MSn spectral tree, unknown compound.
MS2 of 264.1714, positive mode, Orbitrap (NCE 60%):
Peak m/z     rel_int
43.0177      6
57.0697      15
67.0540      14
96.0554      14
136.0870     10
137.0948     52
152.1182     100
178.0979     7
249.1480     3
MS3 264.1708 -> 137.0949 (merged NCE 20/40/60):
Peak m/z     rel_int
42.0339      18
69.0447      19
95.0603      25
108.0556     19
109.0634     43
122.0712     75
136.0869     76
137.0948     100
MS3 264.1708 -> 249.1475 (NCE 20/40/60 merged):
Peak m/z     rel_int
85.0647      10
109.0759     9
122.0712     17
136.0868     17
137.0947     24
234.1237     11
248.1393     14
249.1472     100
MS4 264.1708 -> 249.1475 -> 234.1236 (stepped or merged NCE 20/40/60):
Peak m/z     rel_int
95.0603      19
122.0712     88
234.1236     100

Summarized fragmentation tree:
C14H22N3O2+ -(C7H11O2)-> C7H11N3+
C14H22N3O2+ -(CH3)-> C13H19N3O2+ -(CH3)-> C12H16N3O2+
- Which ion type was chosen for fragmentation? [M+H]+
- What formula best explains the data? C14H21N3O2
- Write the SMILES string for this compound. CC(C)(C)c1ncc(NC(=O)C2CCOCC2)cn1
